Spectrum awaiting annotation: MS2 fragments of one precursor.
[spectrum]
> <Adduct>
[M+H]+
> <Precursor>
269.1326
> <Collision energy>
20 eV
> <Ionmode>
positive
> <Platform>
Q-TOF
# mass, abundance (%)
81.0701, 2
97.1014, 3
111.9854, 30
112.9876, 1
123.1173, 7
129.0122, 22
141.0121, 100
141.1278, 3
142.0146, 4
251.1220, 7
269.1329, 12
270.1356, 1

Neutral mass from [M+H]+: 269.1326 - 1.0073 = 268.1253 Da.
We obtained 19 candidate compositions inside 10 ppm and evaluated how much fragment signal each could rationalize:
C13H20N2O2S +2.9 ppm, 96%
C12H22ClFO3 +4.4 ppm, 62%
C8H21ClN6S +6.1 ppm, 15%
Evidence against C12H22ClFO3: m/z 111.9854 is matched only by C4H2NOS+ from C13H20N2O2S.
The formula C13H20N2O2S best accounts for the observed fragments, at +2.9 ppm and RDBE 5.
Going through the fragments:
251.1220 C13H19N2OS+, loss of water (H2O)
141.0121 C5H5N2OS+, loss of C8H16O
129.0122 C4H5N2OS+, loss of C9H16O
123.1173 C9H15+, loss of C4H6N2O2S
111.9854 C4H2NOS+, loss of C9H19NO
Give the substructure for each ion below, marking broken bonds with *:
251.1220 *CCC(CNC(=O)c1cscn1)C(*)C(C)(C)C
141.0121 *CNC(=O)c1cscn1
129.0122 *NC(=O)c1cscn1
111.9854 *C(=O)c1cscn1
Best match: CC(C)(C)C1OCCC1CNC(=O)c1cscn1 [C13H20N2O2S]
